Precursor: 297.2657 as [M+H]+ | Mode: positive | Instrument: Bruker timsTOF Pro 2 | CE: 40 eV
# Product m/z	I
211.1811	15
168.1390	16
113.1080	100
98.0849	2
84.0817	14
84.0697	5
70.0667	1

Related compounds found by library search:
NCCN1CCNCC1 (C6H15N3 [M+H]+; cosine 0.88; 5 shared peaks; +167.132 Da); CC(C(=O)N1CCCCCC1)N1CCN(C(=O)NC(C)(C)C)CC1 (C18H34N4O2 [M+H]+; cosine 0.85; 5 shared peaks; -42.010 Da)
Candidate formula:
C16H32N4O
Index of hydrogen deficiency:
3
Functional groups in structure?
amide, secondary amine, tertiary amine, piperazine
Putative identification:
2-ethyl-1-{4-[2-(piperazin-1-yl)ethyl]piperazin-1-yl}butan-1-one
SMILES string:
CCC(CC)C(=O)N1CCN(CCN2CCNCC2)CC1
